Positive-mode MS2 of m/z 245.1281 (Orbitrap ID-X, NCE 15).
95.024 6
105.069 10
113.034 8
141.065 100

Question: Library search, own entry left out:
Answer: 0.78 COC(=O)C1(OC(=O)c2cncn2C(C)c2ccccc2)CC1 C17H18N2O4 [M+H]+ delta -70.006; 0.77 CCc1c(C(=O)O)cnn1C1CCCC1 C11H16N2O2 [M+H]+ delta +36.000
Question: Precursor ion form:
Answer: [M+H]+
Question: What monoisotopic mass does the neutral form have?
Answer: 244.1212
Question: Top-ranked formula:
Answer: C14H16N2O2
Question: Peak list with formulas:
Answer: 141.065 C6H9N2O2+, 113.034 C4H5N2O2+, 105.069 C8H9+, 95.024 C4H3N2O+
Question: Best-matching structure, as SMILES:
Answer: CCOC(=O)c1cncn1C(C)c1ccccc1
Question: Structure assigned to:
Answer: Etomidate
